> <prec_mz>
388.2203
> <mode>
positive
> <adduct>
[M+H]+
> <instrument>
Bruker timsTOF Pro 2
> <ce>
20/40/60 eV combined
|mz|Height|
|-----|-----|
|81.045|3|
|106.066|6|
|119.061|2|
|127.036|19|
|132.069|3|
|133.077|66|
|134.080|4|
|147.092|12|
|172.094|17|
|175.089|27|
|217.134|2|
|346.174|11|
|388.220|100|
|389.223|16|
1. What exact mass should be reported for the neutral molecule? 387.2122
2. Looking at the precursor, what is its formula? C22H28F2N3O+
3. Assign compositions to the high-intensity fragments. 346.174 C19H22F2N3O+, 175.089 C10H11N2O+, 172.094 C9H12F2N+, 127.036 C7H5F2+, 106.066 C7H8N+
4. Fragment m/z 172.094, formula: C9H12F2N+
5. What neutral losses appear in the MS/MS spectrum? C3H6 (propene) to 346.174
6. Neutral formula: C22H27F2N3O
7. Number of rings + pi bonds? 10
8. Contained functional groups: amide; benzene ring; pyrazole; aryl fluoride
9. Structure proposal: c1cc(C23CCC(C2)C3C(=O)N(CC)Cc2c(F)cccc2F)n(C(C)C)n1
10. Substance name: N-[(2,6-difluorophenyl)methyl]-N-ethyl-1-[1-(propan-2-yl)-1H-pyrazol-5-yl]bicyclo[2.1.1]hexane-5-carboxamide
